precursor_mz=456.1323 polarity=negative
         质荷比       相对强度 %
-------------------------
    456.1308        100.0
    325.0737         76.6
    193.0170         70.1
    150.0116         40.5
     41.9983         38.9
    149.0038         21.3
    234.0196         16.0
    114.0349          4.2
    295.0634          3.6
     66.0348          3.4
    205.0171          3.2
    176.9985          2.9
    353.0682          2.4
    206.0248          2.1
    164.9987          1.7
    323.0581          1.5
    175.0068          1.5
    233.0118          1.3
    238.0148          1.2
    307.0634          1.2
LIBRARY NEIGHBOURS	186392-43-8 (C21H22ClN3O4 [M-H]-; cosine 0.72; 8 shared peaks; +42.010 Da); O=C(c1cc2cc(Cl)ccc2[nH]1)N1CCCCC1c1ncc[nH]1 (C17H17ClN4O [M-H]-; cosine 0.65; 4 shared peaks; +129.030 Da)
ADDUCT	[M-H]-
NEUTRAL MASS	457.1404
FORMULA	C23H24ClN3O5
FRAGMENTS	325.0737 C18H14ClN2O2-, 193.0170 C9H6ClN2O-, 150.0116 C8H5ClN-
DIAGNOSTIC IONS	41.9983 = cyanate
CLASS	Indolecarboxylic acids and derivatives
GROUPS	amide; alcohol; benzene ring; indole; pyrrolidine; aryl chloride
SMILES	c12ccc(Cl)cc1cc(C(=O)NC(Cc1ccccc1)C(O)C(=O)N1CC(O)C(O)C1)[nH]2
NAME	Ingliforib
INSTRUMENT	Orbitrap ID-X, MSn scans merged into one pseudo-MS2
COLLISION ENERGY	NCE 20/30/40/60 merged
